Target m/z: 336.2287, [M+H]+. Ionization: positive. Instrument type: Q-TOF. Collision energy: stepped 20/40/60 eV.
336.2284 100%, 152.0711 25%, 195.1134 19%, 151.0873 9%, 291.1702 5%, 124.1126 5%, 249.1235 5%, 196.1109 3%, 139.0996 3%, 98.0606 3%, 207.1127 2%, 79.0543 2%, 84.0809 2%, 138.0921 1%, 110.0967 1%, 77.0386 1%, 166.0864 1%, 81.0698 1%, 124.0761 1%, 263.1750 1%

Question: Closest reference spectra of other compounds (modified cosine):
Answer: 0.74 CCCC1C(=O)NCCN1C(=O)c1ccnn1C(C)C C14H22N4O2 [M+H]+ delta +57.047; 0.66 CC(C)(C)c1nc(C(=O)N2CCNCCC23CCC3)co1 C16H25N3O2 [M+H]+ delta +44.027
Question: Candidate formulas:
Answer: C11H29N9OS (-0.5 ppm), C18H29N3O3 (+1.6 ppm), C12H30N7O2P (+4.7 ppm), C16H28F3N3O (+8.9 ppm), C13H27F2N7O (-9.2 ppm); 16 CHNOPSFCl formulas within 10 ppm
Question: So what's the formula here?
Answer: C18H29N3O3
Question: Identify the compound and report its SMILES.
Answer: CN(C)C1CCC2C(C1)OCCN2C(=O)c1cc(C(C)(C)C)on1
